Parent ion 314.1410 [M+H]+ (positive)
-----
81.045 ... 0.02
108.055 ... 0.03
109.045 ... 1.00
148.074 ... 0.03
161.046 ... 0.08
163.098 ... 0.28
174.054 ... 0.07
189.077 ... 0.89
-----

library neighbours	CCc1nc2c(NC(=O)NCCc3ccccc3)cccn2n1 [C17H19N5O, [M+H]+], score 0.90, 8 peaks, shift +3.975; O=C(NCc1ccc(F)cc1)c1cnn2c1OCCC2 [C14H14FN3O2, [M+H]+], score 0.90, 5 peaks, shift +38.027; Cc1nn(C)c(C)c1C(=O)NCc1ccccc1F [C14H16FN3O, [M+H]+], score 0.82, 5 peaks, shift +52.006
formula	C16H16FN5O
smiles	CCc1nc2c(NC(=O)NCc3ccc(F)cc3)cccn2n1
name	3-{2-ETHYL-[1,2,4]TRIAZOLO[1,5-A]PYRIDIN-8-YL}-1-[(4-FLUOROPHENYL)METHYL]UREA
instrument	Orbitrap ID-X
collision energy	60% (normalized)
